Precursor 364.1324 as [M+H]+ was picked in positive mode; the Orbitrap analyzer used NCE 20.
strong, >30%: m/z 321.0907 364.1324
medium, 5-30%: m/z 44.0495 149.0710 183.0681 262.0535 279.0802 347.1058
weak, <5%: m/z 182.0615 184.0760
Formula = C17H21N3O4S
Smiles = CC(N)CC(=O)NCc1cccnc1Oc1cccc(S(C)(=O)=O)c1
